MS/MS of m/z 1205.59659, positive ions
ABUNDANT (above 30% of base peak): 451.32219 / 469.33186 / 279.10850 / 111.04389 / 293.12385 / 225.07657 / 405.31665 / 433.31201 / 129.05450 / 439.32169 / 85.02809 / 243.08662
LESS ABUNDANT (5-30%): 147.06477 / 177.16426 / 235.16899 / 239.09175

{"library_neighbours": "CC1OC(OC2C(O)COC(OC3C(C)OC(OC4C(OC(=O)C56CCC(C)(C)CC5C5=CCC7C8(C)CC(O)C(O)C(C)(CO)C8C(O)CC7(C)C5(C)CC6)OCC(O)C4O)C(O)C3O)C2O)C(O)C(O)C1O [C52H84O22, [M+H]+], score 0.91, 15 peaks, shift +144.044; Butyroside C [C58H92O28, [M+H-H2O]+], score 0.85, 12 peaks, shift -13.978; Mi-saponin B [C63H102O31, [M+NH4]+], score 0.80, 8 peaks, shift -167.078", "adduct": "[M+H-H2O]+", "formula": "C58H94O27", "fragments": "293.12385 C12H21O8+; 279.10850 C11H19O8+; 243.08662 C11H15O6+; 147.06477 C6H11O4+; 129.05450 C6H9O3+; 111.04389 C6H7O2+; 85.02809 C4H5O2+", "np_class": "Terpenoids > Triterpenoids", "name": "Mi-saponin A", "smiles": "CC1OC(OC2C(O)COC(OC3C(C)OC(OC4C(OC(=O)C56CCC(C)(C)CC5C5=CCC7C8(C)CC(O)C(OC9OC(CO)C(O)C(O)C9O)C(C)(CO)C8C(O)CC7(C)C5(C)CC6)OCC(O)C4O)C(O)C3O)C2O)C(O)C(O)C1O", "main_family": "Sapotaceae", "instrument": "Orbitrap ID-X", "collision_energy": "20% (normalized)"}
